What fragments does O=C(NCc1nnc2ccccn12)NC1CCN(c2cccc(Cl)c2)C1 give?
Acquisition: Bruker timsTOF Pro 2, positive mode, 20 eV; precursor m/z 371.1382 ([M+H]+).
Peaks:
strong (>30%): 149.082 [C7H9N4+] 175.062 [C8H7N4O+] 132.056 [C7H6N3+] 371.139 [C18H20ClN6O+]
medium (5-30%): 197.084 [C10H14ClN2+]
weak (<5%): 223.064 [C11H12ClN2O+] 120.056 [C6H6N3+] 180.057 [C10H11ClN+]
CCS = 184.5
